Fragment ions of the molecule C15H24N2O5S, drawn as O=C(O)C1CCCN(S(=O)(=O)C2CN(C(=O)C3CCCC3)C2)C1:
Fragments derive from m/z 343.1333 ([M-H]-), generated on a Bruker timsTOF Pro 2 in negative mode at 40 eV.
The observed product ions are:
[m/z 63.9633 I 18 / m/z 64.9713 I 35 / m/z 93.0017 I 3 / m/z 112.0770 I 47 / m/z 128.0719 I 5 / m/z 148.0440 I 100 / m/z 152.1090 I 9 / m/z 167.1194 I 72 / m/z 203.0864 I 15 / m/z 235.1821 I 17 / m/z 299.1440 I 54 / m/z 343.1332 I 2]
Ion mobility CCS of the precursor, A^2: 182.5
